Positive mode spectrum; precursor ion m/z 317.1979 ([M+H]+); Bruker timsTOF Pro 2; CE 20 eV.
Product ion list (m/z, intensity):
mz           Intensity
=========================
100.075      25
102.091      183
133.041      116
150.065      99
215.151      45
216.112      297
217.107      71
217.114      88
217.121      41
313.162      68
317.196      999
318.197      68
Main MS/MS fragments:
217.107 C11H13N4O+; 216.112 C12H14N3O+; 150.065 C7H8N3O+; 133.041 C7H5N2O+; 102.091 C5H12NO+
Peak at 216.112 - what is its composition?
C12H14N3O+
For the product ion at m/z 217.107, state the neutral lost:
C6H12O
State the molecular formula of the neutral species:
C17H24N4O2
Degree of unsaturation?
8
Any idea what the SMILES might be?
COC1CCN(C2CCCC2NC(=O)c2ccc(C#N)n2C)C1
